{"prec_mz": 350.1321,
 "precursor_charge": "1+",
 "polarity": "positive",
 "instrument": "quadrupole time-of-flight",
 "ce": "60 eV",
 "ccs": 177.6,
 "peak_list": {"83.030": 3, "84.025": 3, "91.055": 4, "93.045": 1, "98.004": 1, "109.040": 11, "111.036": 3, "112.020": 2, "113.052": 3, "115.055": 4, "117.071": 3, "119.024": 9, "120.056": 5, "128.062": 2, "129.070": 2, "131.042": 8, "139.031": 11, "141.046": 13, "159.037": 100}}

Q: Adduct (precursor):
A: [M+H]+
Q: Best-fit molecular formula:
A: C17H17F2N3O3
Q: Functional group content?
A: carboxylic acid; amide; benzene ring; pyrrolidine; pyrazole
Q: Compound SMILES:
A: Cn1ncc(C(=O)N2CCC(C(=O)O)(c3ccccc3)C2)c1C(F)F
